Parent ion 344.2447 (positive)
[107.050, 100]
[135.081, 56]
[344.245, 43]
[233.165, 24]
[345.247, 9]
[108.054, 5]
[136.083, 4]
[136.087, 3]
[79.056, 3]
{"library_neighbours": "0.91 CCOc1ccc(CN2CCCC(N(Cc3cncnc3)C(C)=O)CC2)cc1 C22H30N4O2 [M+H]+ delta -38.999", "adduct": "[M+H]+", "formula": "C19H29N5O", "fragments": "233.165 C14H21N2O+; 135.081 C9H11O+; 107.050 C7H7O+", "diagnostic_ions": "107.050 = hydroxybenzyl", "rdbe": "8", "groups": "tertiary amine; benzene ring; piperazine", "smiles": "O(CC)c1ccc(CN2CCN(Cc3nnc(CC)n3C)CC2)cc1", "instrument": "Bruker timsTOF Pro 2", "collision_energy": "stepped 20/40/60 eV", "ccs": "273.1"}
